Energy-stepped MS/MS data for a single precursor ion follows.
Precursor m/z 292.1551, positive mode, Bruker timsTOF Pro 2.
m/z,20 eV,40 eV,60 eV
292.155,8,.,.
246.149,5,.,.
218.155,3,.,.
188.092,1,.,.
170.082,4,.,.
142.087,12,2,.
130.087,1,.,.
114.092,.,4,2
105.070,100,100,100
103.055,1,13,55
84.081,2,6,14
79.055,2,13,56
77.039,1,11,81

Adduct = [M+H]+
Fragments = 142.087 C7H12NO2+, 105.070 C8H9+, 103.055 C8H7+, 84.081 C5H10N+, 79.055 C6H7+, 77.039 C6H5+
Formula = C16H21NO4
Smiles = O=C(O)C1CCCCN1C(=O)COCCc1ccccc1
